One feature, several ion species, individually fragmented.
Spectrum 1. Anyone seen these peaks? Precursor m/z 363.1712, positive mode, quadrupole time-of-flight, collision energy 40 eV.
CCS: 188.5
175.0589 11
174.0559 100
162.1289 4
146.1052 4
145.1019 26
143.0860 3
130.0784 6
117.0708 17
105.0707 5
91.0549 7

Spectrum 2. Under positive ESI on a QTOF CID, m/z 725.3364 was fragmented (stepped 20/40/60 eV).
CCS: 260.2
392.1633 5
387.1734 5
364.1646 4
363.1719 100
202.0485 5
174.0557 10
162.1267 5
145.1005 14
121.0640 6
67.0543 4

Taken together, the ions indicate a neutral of 362.1639 from 363.1712 as [M+H]+, 362.1646 from 725.3364 as [2M+H]+.
FORMULA: C22H22N2O3
FRAGMENTS: from the [M+H]+ precursor, 174.0559 C10H8NO2+; 145.1019 C11H13+; 130.0784 C10H10+; 117.0708 C9H9+; 91.0549 C7H7+
SMILES: Cc1ccc2c(c1)C(=O)N(CC(=O)N1CCC(c3ccccc3)C1C)C2=O
